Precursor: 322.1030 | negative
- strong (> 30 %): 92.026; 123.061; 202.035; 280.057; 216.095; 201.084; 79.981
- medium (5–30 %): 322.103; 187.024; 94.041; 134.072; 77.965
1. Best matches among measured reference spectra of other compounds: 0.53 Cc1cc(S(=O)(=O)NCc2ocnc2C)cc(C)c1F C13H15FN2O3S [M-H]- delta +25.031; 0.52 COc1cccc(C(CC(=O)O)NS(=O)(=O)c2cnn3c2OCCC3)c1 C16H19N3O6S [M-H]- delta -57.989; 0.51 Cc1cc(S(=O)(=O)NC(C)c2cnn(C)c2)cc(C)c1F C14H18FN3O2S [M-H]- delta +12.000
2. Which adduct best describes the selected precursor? [M-H]-
3. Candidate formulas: C15H18FN3O2S (-0.3 ppm), C17H22ClNOS (-2.4 ppm), C8H15F2N9OS (+4.5 ppm), C15H13N7O2 (-8.7 ppm); 53 CHNOPSFCl formulas within 10 ppm
4. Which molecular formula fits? C15H18FN3O2S
5. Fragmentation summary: 280.057 C12H11FN3O2S-; 202.035 C8H9FNO2S-; 123.061 C8H8F-; 92.026 C4H2N3-; 79.981 H2NO2S-
6. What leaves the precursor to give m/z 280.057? C3H6
7. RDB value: 8
8. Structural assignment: Fc1cc(C)c(S(=O)(=O)NC2CC(C)n3ccnc32)c(C)c1
9. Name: 4-fluoro-2,6-dimethyl-N-{5-methyl-5H,6H,7H-pyrrolo[1,2-a]imidazol-7-yl}benzene-1-sulfonamide
10. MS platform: Bruker timsTOF Pro 2
11. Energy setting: 40 eV
12. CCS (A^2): 171.3
